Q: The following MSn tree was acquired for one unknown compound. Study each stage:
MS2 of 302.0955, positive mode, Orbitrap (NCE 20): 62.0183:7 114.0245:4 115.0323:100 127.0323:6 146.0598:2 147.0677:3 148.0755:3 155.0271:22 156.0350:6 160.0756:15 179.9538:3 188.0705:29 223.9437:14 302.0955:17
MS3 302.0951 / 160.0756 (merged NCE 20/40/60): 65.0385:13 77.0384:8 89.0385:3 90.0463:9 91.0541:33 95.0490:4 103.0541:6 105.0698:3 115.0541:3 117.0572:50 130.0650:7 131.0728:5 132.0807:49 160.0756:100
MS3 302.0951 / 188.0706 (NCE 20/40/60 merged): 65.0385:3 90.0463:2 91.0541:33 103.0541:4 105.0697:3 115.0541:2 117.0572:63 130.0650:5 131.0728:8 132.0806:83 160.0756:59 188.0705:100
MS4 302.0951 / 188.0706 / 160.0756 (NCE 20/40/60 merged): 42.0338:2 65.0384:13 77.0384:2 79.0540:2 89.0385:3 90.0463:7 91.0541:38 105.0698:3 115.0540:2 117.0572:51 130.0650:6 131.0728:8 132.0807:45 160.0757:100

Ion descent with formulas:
C15H16N3O2S+, minus C5H6N2OS gives C10H10NO+
C15H16N3O2S+, minus C4H6N2S gives C11H10NO2+, minus CO gives C10H10NO+
adduct: [M+H]+
formula: C15H15N3O2S
smiles: Cc1cnc(NC(=O)COc2cccc3c2ccn3C)s1
